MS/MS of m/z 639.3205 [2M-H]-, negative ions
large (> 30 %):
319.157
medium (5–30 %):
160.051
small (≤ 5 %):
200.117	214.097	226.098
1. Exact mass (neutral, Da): 320.1637
2. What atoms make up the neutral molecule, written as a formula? C19H20N4O
3. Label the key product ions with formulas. 319.157 C19H19N4O-; 226.098 C13H12N3O-; 160.051 C8H6N3O-
4. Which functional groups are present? aniline nitrogen; benzene ring; pyrrolidine; pyrimidine
5. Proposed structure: c1ccc(N2CCC(CNc3nc4ccccc4c(=O)[nH]3)C2)cc1
6. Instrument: Bruker timsTOF Pro 2
7. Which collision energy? 60 eV
8. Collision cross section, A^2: 259.6
